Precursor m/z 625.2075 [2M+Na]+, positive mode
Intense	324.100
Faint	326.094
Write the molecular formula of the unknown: C12H19N3O4S. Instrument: Bruker timsTOF Pro 2. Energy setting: 40 eV. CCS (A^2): 250.5.
